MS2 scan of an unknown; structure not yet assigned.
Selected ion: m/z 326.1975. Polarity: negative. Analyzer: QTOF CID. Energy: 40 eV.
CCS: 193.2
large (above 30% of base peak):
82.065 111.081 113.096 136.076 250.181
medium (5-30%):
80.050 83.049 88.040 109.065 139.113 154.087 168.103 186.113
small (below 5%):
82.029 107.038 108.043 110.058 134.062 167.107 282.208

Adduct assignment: [M-H]-. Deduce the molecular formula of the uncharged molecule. C17H29NO5. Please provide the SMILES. COCC1(C(=O)O)CCN(C(=O)C(C)OC2CCCCCC2)C1.
